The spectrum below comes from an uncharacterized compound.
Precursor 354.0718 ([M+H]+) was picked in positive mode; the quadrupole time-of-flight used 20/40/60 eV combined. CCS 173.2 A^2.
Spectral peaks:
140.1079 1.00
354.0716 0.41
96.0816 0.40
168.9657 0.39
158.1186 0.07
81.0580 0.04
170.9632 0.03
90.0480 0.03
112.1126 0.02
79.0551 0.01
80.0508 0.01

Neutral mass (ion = [M+H]+): 354.0718 - 1.0073 = 353.0645 Da.
The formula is C16H20BrNO3 (+5.3 ppm, RDBE 7).
How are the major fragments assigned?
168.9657 C7H6Br+, loss of C9H15NO3
158.1186 C8H16NO2+, loss of C8H5BrO
140.1079 C8H14NO+, loss of C8H7BrO2
96.0816 C6H10N+, loss of C10H11BrO3
90.0480 C7H6+, loss of C9H15BrNO3
81.0580 C5H7N+, loss of C11H14BrO3
Portions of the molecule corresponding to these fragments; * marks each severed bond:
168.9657 *Cc1ccc(Br)cc1
158.1186 *N1CCCC(CCC(=O)O)C1
96.0816 *CC1CCCN(*)C1
90.0480 *Cc1ccc(*)cc1
Compound: O=C(O)CCC1CCCN(C(=O)Cc2ccc(Br)cc2)C1; Formula: C16H20BrNO3
